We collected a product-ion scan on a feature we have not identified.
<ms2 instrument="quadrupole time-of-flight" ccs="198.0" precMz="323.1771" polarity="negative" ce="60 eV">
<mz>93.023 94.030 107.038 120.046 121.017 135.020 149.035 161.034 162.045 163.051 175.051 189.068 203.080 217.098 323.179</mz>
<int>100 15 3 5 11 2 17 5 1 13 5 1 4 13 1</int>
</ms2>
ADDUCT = [M-H]-
FORMULA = C20H24N2O2
SMILES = Cc1ccc(CCC2CCN(C(=O)c3ccc(O)nc3)CC2)cc1
